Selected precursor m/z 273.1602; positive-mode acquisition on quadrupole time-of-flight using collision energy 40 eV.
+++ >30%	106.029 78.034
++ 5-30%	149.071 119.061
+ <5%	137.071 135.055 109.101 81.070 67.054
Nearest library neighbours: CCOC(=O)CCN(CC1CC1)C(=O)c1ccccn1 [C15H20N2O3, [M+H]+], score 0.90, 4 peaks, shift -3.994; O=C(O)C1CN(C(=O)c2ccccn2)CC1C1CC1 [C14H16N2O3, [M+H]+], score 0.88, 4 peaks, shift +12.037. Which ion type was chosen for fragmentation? [M+H-NH3]+. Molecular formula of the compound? C16H23N3O2. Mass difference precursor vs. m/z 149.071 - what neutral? C8H12O. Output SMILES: NC(=O)CN(CCC1CCCCC1)C(=O)c1ccccn1.
